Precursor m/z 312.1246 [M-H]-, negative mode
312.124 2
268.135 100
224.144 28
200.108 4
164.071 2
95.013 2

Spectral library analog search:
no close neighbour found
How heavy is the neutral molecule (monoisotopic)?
313.1314
Formula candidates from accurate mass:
C18H19NO4 (+1.5 ppm), C10H23N3O6S (+3.6 ppm), C11H16FN7O3 (+6.4 ppm); 36 CHNOPSFCl formulas within 10 ppm
Elemental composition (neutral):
C18H19NO4
Structure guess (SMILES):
O=C(O)c1ccc(C(=O)N2CCCC2CCc2ccccc2)o1
Instrument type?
Bruker timsTOF Pro 2
Energy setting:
20 eV
CCS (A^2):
178.2
